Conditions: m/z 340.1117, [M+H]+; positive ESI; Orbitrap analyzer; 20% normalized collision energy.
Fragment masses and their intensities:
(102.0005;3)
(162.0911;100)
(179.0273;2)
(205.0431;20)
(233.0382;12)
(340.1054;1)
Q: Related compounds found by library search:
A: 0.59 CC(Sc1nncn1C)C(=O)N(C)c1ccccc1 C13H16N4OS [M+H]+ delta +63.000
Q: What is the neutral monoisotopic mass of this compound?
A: 339.1041
Q: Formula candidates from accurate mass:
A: C9H19FN7O2PS (+0.5 ppm), C18H17N3O2S (+0.8 ppm), C14H20ClF2NO4 (-1.4 ppm); 38 CHNOPSFCl formulas within 5 ppm
Q: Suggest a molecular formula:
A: C18H17N3O2S
Q: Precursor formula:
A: C18H18N3O2S+
Q: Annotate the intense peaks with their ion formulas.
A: 233.0382 C11H9N2O2S+, 205.0431 C10H9N2OS+, 162.0911 C10H12NO+
Q: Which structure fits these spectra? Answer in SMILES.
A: C(CSc1nnc(-c2ccccc2)o1)C(=O)Nc1ccccc1C
Q: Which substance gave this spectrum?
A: N-(2-methylphenyl)-3-[(5-phenyl-1,3,4-oxadiazol-2-yl)sulfanyl]propanamide
